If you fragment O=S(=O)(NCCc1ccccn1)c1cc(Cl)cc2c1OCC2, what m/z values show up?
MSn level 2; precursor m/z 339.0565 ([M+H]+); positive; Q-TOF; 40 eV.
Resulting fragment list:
78.035|10 94.066|12 106.066|100 119.061|18 120.068|10 121.076|12 125.016|57 153.011|69 169.006|15 185.039|11 200.977|9 216.973|21
Collision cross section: 174.2
